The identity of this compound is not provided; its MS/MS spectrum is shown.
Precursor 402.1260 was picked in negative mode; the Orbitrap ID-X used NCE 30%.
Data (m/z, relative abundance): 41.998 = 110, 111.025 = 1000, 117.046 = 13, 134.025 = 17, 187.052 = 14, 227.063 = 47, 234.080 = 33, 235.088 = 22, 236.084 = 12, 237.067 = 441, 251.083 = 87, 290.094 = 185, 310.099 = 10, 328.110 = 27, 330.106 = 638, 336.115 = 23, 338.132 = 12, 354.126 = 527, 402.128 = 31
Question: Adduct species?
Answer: [M-H]-
Question: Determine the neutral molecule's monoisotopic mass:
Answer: 403.1332
Question: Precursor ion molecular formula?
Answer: C23H17FN3O3-
Question: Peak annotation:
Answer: 111.025 C6H4FO-; 41.998 CNO-
Question: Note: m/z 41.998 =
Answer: CNO-
Question: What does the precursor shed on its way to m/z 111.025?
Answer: C17H13N3O2
Question: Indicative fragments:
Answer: 41.998 = cyanate
Question: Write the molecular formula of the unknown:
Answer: C23H18FN3O3
Question: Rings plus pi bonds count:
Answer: 16
Question: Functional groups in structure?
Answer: amide; benzene ring; aryl fluoride
Question: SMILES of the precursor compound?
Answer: CC(Oc1ccccc1F)C(=O)Nc1ccc(-c2nc(-c3ccccc3)no2)cc1
